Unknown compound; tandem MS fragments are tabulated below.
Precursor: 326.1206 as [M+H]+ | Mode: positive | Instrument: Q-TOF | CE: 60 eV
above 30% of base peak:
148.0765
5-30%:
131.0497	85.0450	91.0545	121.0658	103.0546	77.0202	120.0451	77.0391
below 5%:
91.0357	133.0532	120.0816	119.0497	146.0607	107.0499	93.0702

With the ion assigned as [M+H]+, the free molecule has mass 326.1206 - 1.0073 = 325.1133.
51 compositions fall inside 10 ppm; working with C16H17F2NO4 (+2.3 ppm; RDBE 8).
Fragment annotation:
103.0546 C8H7+, loss of C8H11F2NO4
93.0702 C7H9+, loss of C9H9F2NO4
91.0545 C7H7+, loss of C9H11F2NO4; benzyl/tropylium
91.0357 C4H5F2+, loss of C12H13NO4
85.0450 C5H6F+, loss of C11H12FNO4
77.0391 C6H5+, loss of C10H13F2NO4; phenyl
77.0202 C3H3F2+, loss of C13H15NO4
Fragment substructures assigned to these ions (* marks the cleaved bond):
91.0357 *C1CC(F)(F)C1
77.0391 *c1ccccc1*
77.0202 *CC(F)(F)C*
Name: 4-[2-(3,3-difluorocyclobutyl)acetyl]-2,3,4,5-tetrahydro-1,4-benzoxazepine-5-carboxylic acid; Formula: C16H17F2NO4; SMILES: O=C(O)C1c2ccccc2OCCN1C(=O)CC1CC(F)(F)C1
The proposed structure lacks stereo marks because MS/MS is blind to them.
